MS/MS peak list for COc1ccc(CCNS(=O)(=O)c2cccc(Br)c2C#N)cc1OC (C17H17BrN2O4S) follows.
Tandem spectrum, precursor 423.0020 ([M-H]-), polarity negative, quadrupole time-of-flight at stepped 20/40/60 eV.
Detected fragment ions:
423.0028:100 359.0402:47 121.0292:33 78.9185:32 136.0528:29 179.9457:18 243.9077:9 194.9556:5 395.9923:4 148.0404:3
Collision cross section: 198.6
